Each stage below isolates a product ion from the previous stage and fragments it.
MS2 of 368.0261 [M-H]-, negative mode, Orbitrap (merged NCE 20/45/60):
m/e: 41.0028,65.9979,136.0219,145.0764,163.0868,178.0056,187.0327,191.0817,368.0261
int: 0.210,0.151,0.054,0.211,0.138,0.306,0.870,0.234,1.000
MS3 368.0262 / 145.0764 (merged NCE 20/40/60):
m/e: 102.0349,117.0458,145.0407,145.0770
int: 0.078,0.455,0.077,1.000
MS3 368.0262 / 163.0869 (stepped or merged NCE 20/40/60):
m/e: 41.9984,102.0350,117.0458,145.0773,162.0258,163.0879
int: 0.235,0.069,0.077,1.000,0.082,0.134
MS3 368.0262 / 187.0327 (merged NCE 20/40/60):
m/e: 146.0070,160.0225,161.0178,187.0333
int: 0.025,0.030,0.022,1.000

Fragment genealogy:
C18H11ClN3O2S-, minus C9H2ClNO2S gives C9H9N2-
{"formula": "C18H12ClN3O2S", "smiles": "N#Cc1c(NC(=O)c2cc(-c3ccccc3Cl)on2)sc2c1CCC2"}
